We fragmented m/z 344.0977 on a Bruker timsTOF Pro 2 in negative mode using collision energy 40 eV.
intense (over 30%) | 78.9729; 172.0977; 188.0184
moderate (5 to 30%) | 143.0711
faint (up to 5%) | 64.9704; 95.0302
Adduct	[M-H]-
Formula	C15H20FNO5S
Smiles	O=C(O)C(CNS(=O)(=O)Cc1cccc(F)c1)C1CCOCC1
Name	3-[(3-fluorophenyl)methanesulfonamido]-2-(oxan-4-yl)propanoic acid
